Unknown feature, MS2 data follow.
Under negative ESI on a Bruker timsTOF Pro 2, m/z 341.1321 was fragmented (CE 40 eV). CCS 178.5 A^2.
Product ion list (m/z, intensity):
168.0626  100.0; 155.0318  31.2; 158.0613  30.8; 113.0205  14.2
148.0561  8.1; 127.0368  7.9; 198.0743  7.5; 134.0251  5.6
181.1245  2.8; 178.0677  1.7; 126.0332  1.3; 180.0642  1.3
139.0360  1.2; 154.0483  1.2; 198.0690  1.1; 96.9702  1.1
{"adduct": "[M+HCOO]-", "neutral_mass": "296.1336", "precursor_ion": "C16H19F2N2O4-", "formula": "C15H18F2N2O2", "rdbe": "7", "groups": "urea; benzene ring; morpholine; aryl fluoride", "smiles": "CC1CC1NC(=O)N1CCOC(c2ccc(F)c(F)c2)C1"}
